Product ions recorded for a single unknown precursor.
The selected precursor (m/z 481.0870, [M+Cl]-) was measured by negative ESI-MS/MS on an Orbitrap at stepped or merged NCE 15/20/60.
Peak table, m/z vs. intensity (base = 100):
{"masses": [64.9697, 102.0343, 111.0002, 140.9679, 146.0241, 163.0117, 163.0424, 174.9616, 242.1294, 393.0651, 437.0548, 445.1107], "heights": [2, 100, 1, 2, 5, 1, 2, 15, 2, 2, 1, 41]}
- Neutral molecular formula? C21H23ClN4O3S
- SMILES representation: O=c1c2ccccc2c(CNS(=O)(=O)c2cccc(Cl)c2)nn1CCN1CCCC1
